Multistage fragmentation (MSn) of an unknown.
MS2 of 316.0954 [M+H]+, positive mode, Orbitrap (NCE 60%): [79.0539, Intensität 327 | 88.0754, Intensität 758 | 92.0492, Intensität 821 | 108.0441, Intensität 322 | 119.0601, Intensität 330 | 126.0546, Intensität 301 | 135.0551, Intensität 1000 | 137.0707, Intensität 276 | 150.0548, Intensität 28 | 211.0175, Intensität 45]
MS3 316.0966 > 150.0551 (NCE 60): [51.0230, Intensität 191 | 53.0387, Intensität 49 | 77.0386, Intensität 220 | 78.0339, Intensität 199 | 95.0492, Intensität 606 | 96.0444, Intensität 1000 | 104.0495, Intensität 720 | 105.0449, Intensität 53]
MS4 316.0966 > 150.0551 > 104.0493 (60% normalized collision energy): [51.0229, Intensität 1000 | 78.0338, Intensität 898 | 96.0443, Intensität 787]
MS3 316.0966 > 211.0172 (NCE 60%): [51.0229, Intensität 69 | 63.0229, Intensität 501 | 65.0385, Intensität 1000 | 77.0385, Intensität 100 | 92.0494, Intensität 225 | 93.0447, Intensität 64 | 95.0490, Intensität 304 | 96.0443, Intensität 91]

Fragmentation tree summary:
C12H18N3O5S+ -(C4H10N2O3S)-> C8H8NO2+ -(CH2O2)-> C7H6N+
C12H18N3O5S+ -(C4H11NO2)-> C8H7N2O3S+
1. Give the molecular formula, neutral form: C12H17N3O5S
2. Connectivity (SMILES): c1ccc(C(=O)O)nc1CCNS(=O)(=O)N1CCOCC1
